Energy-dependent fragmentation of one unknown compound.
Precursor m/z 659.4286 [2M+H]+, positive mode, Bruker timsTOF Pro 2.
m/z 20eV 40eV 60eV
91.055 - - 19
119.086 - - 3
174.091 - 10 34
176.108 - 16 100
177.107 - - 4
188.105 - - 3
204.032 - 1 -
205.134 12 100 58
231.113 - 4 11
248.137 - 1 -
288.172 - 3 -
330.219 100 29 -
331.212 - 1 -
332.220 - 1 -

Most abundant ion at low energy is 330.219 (C19H28N3O2+); at high energy it is 176.108 (C11H14NO+).
1. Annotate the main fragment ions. 330.219 C19H28N3O2+, 231.113 C13H15N2O2+, 205.134 C12H17N2O+, 176.108 C11H14NO+, 174.091 C11H12NO+, 91.055 C7H7+
2. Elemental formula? C19H27N3O2
3. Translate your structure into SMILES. C=CCC(CC)NC(=O)NCC1CC(=O)N(C)C1c1ccccc1
4. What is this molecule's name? 3-(hex-5-en-3-yl)-1-{[(2R,3S)-1-methyl-5-oxo-2-phenylpyrrolidin-3-yl]methyl}urea
